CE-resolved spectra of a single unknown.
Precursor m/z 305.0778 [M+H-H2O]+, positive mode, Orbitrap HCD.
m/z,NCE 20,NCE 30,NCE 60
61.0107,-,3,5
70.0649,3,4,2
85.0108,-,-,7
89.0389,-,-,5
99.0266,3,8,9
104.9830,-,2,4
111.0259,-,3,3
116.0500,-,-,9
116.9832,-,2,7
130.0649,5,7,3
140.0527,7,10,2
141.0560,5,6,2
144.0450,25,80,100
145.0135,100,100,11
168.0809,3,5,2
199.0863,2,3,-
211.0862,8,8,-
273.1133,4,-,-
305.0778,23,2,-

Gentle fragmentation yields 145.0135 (C6H9S2+) as the main ion, while stronger fragmentation makes 144.0450 (C9H6NO+) the main ion.
fragments: 145.0135 C6H9S2+; 144.0450 C9H6NO+
formula: C15H18N2O2S2
smiles: O=C(NCC1(O)CSCCSC1)c1cc2ccccc2[nH]1
